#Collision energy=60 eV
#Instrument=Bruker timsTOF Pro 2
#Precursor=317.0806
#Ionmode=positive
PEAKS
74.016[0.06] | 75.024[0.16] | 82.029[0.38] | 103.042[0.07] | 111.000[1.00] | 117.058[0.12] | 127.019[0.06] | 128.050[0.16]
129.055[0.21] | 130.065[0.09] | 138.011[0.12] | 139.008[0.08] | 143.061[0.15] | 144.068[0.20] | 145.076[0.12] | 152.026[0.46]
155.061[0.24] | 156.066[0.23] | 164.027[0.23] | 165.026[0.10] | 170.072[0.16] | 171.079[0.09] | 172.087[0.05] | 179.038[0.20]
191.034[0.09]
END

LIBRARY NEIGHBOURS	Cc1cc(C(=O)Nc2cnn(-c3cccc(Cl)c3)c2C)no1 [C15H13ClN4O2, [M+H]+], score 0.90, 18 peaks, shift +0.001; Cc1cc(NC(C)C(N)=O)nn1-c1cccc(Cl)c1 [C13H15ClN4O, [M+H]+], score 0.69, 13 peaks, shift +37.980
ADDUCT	[M+H]+
CANDIDATE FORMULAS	C18H14F2OS (-0.1 ppm), C15H13ClN4O2 (+2.0 ppm), C13H18ClN2O3P (-3.3 ppm), C13H17FN2O2S2 (+5.6 ppm); 76 CHNOPSFCl formulas within 10 ppm
FORMULA	C15H13ClN4O2
FRAGMENTS	179.038 C9H8ClN2+, 155.061 C10H7N2+, 111.000 C6H4Cl+, 82.029 C4H4NO+, 75.024 C6H3+
SMILES	Cc1cc(C(=O)Nc2cnn(-c3cccc(Cl)c3)c2C)on1
NAME	N-[1-(3-chlorophenyl)-5-methyl-1H-pyrazol-4-yl]-3-methyl-1,2-oxazole-5-carboxamide
